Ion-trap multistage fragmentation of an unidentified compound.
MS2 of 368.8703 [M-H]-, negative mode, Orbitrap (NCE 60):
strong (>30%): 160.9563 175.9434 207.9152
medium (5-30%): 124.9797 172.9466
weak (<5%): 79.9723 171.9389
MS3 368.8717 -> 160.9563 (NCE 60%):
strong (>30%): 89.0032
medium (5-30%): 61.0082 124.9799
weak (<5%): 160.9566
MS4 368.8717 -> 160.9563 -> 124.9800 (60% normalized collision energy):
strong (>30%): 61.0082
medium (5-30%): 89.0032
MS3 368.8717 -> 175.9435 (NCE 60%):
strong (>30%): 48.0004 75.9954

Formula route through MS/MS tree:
C12H5Cl4O3S- -(C6H2Cl2O2S)-> C6H3Cl2O- -(ClH)-> C6H2ClO-
What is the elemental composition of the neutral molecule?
C12H6Cl4O3S
Inferred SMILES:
[O-][S+](c1cc(Cl)cc(Cl)c1O)c1cc(Cl)cc(Cl)c1O
Compound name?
Bithionoloxide
